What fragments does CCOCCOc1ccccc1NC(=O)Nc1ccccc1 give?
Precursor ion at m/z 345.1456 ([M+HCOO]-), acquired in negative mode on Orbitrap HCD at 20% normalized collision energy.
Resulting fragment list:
  Ion m/z rel. int.
  44.9977        43
  92.0500        86
 108.0449        29
 134.0605        48
 180.1022       100
 299.1393        60
